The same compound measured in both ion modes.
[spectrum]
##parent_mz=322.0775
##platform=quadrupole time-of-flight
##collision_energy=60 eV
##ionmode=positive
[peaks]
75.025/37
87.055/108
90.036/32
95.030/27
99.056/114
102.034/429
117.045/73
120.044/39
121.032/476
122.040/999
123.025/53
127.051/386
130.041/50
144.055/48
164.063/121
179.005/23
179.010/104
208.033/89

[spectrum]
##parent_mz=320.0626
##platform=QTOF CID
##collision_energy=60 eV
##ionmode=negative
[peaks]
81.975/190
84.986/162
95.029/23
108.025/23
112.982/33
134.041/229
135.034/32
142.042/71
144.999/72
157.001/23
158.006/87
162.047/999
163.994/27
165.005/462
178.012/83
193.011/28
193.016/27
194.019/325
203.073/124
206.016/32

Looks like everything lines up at 321.0702 from 322.0775 as [M+H]+; 321.0699 from 320.0626 as [M-H]- neutral.
Best-fit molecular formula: C13H12FN5O2S. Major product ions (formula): from the [M-H]- precursor, 194.019 C8H5FN3S-, 162.047 C8H5FN3-, 112.982 C3HN2OS-, 84.986 C2HN2S-, 81.975 C3NS-. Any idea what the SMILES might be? O=C(CSc1nnc(-c2ccccc2F)[nH]1)N1CCNC1=O.
